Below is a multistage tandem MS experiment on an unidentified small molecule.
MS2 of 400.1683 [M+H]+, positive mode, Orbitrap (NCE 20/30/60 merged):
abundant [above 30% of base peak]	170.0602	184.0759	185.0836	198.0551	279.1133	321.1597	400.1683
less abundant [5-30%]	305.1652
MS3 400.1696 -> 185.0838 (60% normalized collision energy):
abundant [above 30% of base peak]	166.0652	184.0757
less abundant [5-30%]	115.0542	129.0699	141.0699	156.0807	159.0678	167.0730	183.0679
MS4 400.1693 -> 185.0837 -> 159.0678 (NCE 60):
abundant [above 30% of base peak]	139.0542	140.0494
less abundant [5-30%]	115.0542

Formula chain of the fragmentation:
C21H26N3O3S+ -(C9H15N2O2S)-> C12H11NO+ -(C2H2)-> C10H9NO+
- Predicted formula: C21H25N3O3S
- SMILES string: CN=S1(=O)CCCC2(CCCN2C(=O)c2cccc(Oc3ccccn3)c2)C1
- Exam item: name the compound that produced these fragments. 7-(methylimino)-1-[3-(pyridin-2-yloxy)benzoyl]-7lambda6-thia-1-azaspiro[4.5]decan-7-one
